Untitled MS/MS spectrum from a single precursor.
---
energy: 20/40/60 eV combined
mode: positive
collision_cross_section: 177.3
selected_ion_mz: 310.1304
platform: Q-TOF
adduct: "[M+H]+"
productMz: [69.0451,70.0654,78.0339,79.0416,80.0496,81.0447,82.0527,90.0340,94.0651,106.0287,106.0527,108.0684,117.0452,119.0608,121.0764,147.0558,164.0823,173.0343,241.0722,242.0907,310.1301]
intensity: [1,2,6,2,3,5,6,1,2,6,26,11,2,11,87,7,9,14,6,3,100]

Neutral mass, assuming [M+H]+: 310.1304 - 1.0073 = 309.1231 Da.
Of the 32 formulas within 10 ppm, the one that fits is C16H15N5O2 (+1.8 ppm, RDBE 12).
The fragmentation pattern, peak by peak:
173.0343 C9H5N2O2+, loss of C7H11N3
164.0823 C8H10N3O+, loss of C8H6N2O
147.0558 C8H7N2O+, loss of C8H9N3O
121.0764 C7H9N2+, loss of C9H7N3O2
119.0608 C7H7N2+, loss of C9H9N3O2
108.0684 C6H8N2+, loss of C10H8N3O2
106.0527 C6H6N2+, loss of C10H10N3O2
82.0527 C4H6N2+, loss of C12H10N3O2
78.0339 C5H4N+, loss of C11H12N4O2
Spectrum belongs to 3-{3-[2-(1H-imidazol-2-yl)pyrrolidine-1-carbonyl]-1,2-oxazol-5-yl}pyridine (C16H15N5O2); structure given as O=C(c1cc(-c2cccnc2)on1)N1CCCC1c1ncc[nH]1.
